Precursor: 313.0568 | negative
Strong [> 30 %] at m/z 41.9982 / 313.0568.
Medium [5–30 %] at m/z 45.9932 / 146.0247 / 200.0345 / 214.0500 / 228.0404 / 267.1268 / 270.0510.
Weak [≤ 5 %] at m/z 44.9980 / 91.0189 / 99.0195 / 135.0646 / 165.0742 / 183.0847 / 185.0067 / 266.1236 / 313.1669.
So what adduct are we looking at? [M-H]-. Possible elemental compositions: C9H19ClN4O2S2 (+0.9 ppm), C12H12F2N4O2S (-2.6 ppm), C12H18ClF2O3P (-3.0 ppm), C14H10N4O5 (-3.3 ppm); 33 CHNOPSFCl formulas within 5 ppm. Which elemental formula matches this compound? C14H10N4O5. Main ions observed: 270.0510 C13H8N3O4-; 228.0404 C11H6N3O3-; 200.0345 C11H6NO3-; 99.0195 C3H3N2O2-; 45.9932 NO2-; 41.9982 CNO-. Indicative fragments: 41.9982 = cyanate. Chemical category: Azolidines / Imidazolidines. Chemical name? dantrolene. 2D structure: O=C1CN(N=Cc2ccc(-c3ccc([N+](=O)[O-])cc3)o2)C(=O)N1. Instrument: Orbitrap ID-X. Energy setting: NCE 20/30/60 merged.
